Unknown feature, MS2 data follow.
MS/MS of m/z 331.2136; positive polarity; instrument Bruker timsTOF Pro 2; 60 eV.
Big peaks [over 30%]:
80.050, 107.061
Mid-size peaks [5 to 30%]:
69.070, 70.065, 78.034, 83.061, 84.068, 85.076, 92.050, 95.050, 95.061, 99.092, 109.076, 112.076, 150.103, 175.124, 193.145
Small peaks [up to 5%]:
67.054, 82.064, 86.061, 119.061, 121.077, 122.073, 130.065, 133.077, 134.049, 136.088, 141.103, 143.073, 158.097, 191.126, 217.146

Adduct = [M+H]+
Neutral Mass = 330.2056
Precursor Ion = C18H27N4O2+
Fragments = 193.145 C10H17N4+, 150.103 C8H12N3+, 112.076 C6H10NO+, 109.076 C6H9N2+, 107.061 C6H7N2+, 95.061 C5H7N2+, 80.050 C5H6N+, 69.070 C5H9+
Formula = C18H26N4O2
Rdbe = 8
Groups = amide; tertiary amine; pyridine; piperazine
Smiles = CC(=O)N1CCN(Cc2cccc(NC(=O)C3CCCC3)n2)CC1
